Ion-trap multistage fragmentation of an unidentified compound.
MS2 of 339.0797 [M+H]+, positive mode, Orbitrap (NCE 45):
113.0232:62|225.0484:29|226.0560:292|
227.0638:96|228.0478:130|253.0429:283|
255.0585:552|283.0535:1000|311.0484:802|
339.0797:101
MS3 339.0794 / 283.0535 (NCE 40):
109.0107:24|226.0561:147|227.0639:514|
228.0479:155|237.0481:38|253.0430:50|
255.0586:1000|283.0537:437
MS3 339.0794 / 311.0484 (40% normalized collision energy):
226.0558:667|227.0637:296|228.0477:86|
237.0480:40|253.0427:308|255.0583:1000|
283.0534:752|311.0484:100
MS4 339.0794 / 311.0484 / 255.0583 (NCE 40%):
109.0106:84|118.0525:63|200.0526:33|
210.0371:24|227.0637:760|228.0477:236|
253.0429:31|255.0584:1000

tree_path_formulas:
C18H15N2O3S+, minus C3H4O gives C15H11N2O2S+
C18H15N2O3S+, minus C2H4 gives C16H11N2O3S+, minus C2O2 gives C14H11N2OS+
1. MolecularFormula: C18H14N2O3S
2. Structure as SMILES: O=C(Nc1ccc(-c2nc3ccccc3s2)cc1)C1=COCCO1
